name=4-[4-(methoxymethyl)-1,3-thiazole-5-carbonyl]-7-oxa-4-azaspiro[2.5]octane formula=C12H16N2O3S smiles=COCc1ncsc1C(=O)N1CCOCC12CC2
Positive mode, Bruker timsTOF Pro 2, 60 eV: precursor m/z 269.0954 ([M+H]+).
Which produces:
68.9802, 5%
70.9958, 83%
77.0395, 16%
80.0502, 6%
82.9958, 16%
97.0111, 46%
98.0067, 99%
109.0120, 9%
110.0066, 20%
111.0269, 6%
116.0169, 7%
124.0227, 7%
126.0013, 100%
136.0214, 5%
138.0021, 6%
144.0485, 7%
